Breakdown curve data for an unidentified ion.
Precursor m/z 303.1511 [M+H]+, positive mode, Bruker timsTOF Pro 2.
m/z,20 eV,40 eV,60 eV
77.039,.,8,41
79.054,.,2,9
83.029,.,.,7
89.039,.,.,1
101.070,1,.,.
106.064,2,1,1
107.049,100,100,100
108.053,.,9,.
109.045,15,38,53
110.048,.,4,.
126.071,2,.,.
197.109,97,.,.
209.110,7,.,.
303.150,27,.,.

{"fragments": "197.109 C10H14FN2O+, 109.045 C7H6F+, 107.049 C7H7O+, 77.039 C6H5+", "formula": "C17H19FN2O2", "smiles": "CCN(Cc1ccc(O)cc1)C(=O)NCc1ccc(F)cc1", "name": "3-ethyl-1-[(4-fluorophenyl)methyl]-3-[(4-hydroxyphenyl)methyl]urea"}
